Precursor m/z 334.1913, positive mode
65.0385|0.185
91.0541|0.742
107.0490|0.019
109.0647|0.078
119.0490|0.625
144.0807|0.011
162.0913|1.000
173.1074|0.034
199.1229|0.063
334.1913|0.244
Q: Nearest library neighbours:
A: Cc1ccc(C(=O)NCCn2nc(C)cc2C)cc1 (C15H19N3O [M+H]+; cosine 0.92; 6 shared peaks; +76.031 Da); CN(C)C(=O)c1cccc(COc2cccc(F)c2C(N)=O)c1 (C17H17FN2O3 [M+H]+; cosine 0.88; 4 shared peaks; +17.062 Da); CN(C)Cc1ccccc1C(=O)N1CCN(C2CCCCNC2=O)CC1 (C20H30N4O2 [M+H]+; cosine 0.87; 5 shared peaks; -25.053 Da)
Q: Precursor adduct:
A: [M+H]+
Q: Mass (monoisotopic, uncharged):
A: 333.1841
Q: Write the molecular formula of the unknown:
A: C21H23N3O
Q: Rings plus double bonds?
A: 12
Q: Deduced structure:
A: Cc1ccccc1C(=O)NCCn1nc(C)c(-c2ccccc2)c1C
Q: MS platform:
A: Orbitrap ID-X, MSn scans merged into one pseudo-MS2
Q: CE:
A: merged NCE 20/30/40/60
